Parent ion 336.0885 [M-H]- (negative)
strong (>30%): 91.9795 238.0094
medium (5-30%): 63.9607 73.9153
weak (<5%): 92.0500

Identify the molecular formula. C14H18F3NO3S. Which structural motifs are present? alcohol, sulfonamide, benzene ring, trifluoromethyl. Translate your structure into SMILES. O=S(=O)(Cc1cccc(C(F)(F)F)c1)NCC1(O)CCCC1. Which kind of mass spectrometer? Bruker timsTOF Pro 2. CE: 40 eV. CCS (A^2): 190.9.
